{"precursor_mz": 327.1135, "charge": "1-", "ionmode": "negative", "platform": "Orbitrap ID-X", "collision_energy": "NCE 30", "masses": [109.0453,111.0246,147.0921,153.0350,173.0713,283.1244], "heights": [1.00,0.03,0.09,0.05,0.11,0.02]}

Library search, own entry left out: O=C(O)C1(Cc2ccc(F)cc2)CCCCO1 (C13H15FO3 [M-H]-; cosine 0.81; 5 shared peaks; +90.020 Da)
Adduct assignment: [M-H]-
Proposed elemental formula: C18H17FN2O3
Annotated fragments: 173.0713 C10H9N2O-; 147.0921 C9H11N2-; 109.0453 C7H6F-
RDBE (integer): 11
Give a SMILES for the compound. O=C(Cc1ccc(F)cc1)NCc1ccc(C(=O)O)c(C2CC2)n1
